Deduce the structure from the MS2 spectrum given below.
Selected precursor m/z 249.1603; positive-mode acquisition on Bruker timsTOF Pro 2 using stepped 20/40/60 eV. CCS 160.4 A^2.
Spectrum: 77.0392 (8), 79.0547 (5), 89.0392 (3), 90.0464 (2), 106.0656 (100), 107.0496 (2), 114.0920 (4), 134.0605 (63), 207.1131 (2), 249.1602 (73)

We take [M+H]+, so the intact neutral weighs 249.1603 - 1.0073 = 248.1530 Da.
Of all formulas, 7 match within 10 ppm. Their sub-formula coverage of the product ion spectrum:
C14H20N2O2 +2.2 ppm, 100%
C9H21ClN6 +5.6 ppm, 35%
C7H17FN8O +8.4 ppm, 40%
Top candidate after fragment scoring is C14H20N2O2 at +2.2 ppm with RDBE 6.
Explaining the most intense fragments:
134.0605 C8H8NO+, loss of C6H13NO
114.0920 C6H12NO+, loss of C8H9NO
106.0656 C7H8N+, loss of C7H13NO2
79.0547 C6H7+, loss of C8H14N2O2
77.0392 C6H5+, loss of C8H16N2O2; phenyl
Annotation: CC1COCCN(Cc2ccc(C(N)=O)cc2)C1, C14H20N2O2
